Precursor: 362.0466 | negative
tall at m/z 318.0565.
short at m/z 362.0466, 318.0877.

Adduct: [M-H]-
Formula: C14H18ClNO6S
Fragments: 318.0565 C13H17ClNO4S-
Neutral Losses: CO2 (carbon dioxide) to 318.0565
Groups: carboxylic acid, methoxy, sulfonamide, benzene ring, aryl chloride
Smiles: C(=O)(O)c1cc(Cl)c(S(=O)(=O)NC(C)C2CCOC2)cc1OC
Instrument: Orbitrap ID-X
Collision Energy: NCE 15%
